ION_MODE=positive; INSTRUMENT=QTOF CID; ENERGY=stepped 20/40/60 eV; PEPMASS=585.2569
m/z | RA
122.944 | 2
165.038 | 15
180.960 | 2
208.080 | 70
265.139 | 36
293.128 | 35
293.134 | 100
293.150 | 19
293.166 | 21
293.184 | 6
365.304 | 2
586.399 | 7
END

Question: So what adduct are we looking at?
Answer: [2M+H]+
Question: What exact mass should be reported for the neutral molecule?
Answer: 292.1245
Question: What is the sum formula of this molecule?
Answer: C15H20N2O2S
Question: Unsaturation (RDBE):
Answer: 7
Question: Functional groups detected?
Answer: amide; lactam; thioether; benzene ring; piperazine
Question: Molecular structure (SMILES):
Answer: CCC1C(=O)NCCN1C(=O)c1cc(SC)ccc1C
